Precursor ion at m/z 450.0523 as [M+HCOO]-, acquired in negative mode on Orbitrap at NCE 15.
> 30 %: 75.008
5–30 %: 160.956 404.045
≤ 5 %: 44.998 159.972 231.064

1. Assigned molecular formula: C20H17Cl2NO4
2. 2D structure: O=C(COc1ccc(Cl)cc1Cl)NCC(O)c1ccc(-c2ccco2)cc1
